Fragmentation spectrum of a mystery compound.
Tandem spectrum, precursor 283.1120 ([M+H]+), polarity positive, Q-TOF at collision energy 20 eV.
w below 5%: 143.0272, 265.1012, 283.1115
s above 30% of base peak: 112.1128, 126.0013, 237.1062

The [M+H]+ assignment implies a neutral mass of 283.1120 - 1.0073 = 282.1047 Da.
31 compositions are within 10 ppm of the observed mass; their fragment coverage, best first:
C13H18N2O3S +3.2 ppm, 100%
C7H19N6O2PS +6.9 ppm, 100%
C8H16F2N6OS -9.6 ppm, 99%
Equal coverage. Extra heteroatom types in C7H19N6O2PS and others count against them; C13H18N2O3S stands (+3.2 ppm, RDBE 6).
Fragment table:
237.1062 C12H17N2OS+, loss of formic acid (or H2O + CO) (CH2O2)
126.0013 C5H4NOS+, loss of C8H15NO2
112.1128 C7H14N+, loss of C6H5NO3S
Interpreted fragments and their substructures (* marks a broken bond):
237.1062 *C1(NC(=O)c2csnc2C)CCCCCC1
126.0013 *C(=O)c1csnc1C
112.1128 *NC1(*)CCCCCC1
The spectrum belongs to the C13H18N2O3S compound Cc1nscc1C(=O)NC1(C(=O)O)CCCCCC1.
